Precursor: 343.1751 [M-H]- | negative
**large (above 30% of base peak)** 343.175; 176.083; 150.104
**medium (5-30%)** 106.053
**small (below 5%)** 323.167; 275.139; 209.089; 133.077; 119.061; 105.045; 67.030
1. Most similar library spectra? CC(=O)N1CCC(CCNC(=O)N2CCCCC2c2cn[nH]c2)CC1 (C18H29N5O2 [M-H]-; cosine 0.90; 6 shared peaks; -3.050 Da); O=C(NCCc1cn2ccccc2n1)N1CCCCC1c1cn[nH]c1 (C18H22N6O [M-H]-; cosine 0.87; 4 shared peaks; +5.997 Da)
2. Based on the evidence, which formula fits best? C16H23F3N4O
3. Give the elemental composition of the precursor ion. C16H22F3N4O-
4. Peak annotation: 275.139 C13H18F3N2O-, 176.083 C9H10N3O-, 150.104 C8H12N3-, 133.077 C8H9N2-, 106.053 C6H6N2-
5. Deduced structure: O=C(NC1CCC(C(F)(F)F)CC1)N1CCCCC1c1cn[nH]c1
6. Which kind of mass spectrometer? Bruker timsTOF Pro 2
7. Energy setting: stepped 20/40/60 eV
8. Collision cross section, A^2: 178.4
